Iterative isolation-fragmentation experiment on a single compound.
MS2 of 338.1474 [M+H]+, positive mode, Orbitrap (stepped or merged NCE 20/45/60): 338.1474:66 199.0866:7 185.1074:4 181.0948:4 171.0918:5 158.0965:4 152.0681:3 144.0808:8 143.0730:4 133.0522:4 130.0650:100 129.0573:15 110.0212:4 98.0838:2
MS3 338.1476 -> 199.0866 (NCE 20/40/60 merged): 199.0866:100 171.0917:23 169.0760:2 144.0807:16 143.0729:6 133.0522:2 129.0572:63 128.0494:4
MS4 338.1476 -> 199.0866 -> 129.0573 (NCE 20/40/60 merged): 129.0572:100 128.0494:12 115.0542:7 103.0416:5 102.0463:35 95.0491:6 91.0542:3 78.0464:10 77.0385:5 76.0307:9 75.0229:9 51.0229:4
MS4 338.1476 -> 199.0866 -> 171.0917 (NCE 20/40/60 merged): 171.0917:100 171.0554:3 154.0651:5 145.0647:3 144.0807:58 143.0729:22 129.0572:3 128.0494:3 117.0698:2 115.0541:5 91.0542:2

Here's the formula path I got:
C17H19F3N3O+ -(C5H8F3N)-> C12H11N2O+ -(C3H4NO)-> C9H7N+
C17H19F3N3O+ -(C5H8F3N)-> C12H11N2O+ -(CO)-> C11H11N2+
FORMULA: C17H18F3N3O
SMILES: c1cc(C(=O)N2CCN(CC(F)(F)F)C(C)C2)c2ccccc2n1
